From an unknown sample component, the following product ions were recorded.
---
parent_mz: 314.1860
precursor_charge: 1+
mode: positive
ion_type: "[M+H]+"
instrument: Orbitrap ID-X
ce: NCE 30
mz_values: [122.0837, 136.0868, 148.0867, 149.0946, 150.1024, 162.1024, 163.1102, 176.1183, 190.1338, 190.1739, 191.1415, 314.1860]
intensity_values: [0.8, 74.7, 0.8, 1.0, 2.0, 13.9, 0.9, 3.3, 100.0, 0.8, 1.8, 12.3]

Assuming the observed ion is [M+H]+, M is 314.1860 - 1.0073 = 313.1787 Da.
Formula: C18H23N3O2, -1.0 ppm, RDBE 9 (one of 13 candidates at 5 ppm).
Proposed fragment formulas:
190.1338 C11H16N3+, loss of C7H8O2
176.1183 C10H14N3+, loss of C8H10O2
162.1024 C9H12N3+, loss of C9H12O2
136.0868 C7H10N3+, loss of C11H14O2
Assigned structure COc1ccc(OC2CCN(c3ncc(C)c(C)n3)CC2)cc1; molecular formula C18H23N3O2.
